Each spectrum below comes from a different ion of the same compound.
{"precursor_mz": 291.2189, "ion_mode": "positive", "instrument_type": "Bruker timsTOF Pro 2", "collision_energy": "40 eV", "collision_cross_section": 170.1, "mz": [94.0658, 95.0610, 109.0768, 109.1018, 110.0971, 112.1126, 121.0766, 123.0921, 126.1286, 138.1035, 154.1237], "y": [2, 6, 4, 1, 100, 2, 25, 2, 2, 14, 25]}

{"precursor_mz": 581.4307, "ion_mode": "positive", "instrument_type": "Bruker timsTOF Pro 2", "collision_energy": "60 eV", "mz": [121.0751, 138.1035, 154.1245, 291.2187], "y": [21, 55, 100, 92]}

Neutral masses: 290.2116 from 291.2189 as [M+H]+; 290.2117 from 581.4307 as [2M+H]+.
Candidate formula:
C16H26N4O
What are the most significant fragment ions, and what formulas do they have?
from the [M+H]+ precursor, 154.1237 C9H16NO+; 138.1035 C7H12N3+; 121.0766 C7H9N2+; 110.0971 C7H12N+; 95.0610 C5H7N2+
Structural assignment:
CC(CC(=O)N1CCCc2n[nH]cc2C1)C1CCCNC1
